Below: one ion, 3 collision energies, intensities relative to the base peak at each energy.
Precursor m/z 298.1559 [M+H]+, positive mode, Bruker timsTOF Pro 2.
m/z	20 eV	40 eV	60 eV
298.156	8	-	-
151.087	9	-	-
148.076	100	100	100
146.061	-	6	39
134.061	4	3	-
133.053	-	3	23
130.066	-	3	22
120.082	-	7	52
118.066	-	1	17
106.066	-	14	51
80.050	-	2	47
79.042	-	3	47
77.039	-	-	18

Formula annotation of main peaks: 148.076 C9H10NO+, 146.061 C9H8NO+, 133.053 C8H7NO+, 130.066 C9H8N+, 120.082 C8H10N+, 118.066 C8H8N+, 106.066 C7H8N+, 80.050 C5H6N+
Molecular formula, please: C17H19N3O2
Q: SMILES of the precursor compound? c1cc(C2OCCC2NC(=O)c2ncc(C)cc2C)ccn1
